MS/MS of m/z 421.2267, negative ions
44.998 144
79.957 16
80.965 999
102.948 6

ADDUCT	[M-H]-
CANDIDATE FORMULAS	C20H38O7S (+0.4 ppm), C20H36ClFN2O4 (-1.9 ppm), C21H34N4O3S (-2.8 ppm), C19H33F3N4OS (+3.0 ppm); 38 CHNOPSFCl formulas within 5 ppm
FORMULA	C20H38O7S
CLASS	Fatty Acyls / Fatty acid esters
NAME	Docusate
SMILES	CCCCC(CC)COC(=O)CC(C(=O)OCC(CC)CCCC)S(=O)(=O)O
INSTRUMENT	Orbitrap ID-X
COLLISION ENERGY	60% (normalized)
